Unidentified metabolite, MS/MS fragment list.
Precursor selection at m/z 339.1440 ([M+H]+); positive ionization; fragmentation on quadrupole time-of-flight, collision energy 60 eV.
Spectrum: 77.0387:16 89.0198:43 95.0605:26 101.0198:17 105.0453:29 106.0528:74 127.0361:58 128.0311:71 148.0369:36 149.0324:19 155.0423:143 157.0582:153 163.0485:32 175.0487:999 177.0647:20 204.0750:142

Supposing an [M+H]+ ion, M works out to 339.1440 - 1.0073 = 338.1367 Da.
Formula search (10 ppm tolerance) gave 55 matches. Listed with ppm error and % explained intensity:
C13H18F4N4O2 +0.4 ppm, 100%
C14H22F3N2O2P -1.1 ppm, 100%
C16H17F3N4O +3.8 ppm, 100%
Tied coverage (C16H17F3N4O / C13H18F4N4O2). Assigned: C16H17F3N4O | +3.8 ppm | RDBE 9
Key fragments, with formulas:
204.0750 C8H9F3N3+, loss of C8H9NO
175.0487 C7H6F3N2+, loss of C9H12N2O
148.0369 C6H5F3N+, loss of C10H13N3O
128.0311 C6H4F2N+, loss of C10H14FN3O
106.0528 C6H6N2+, loss of C10H12F3N2O
Which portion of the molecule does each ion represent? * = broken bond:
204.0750 *CN1CCc2[nH]nc(C(F)(F)F)c2C1
175.0487 *CCc1[nH]nc(C(F)(F)F)c1C*
Taken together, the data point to O=C(CCN1CCc2[nH]nc(C(F)(F)F)c2C1)Nc1ccccc1 (C16H17F3N4O).
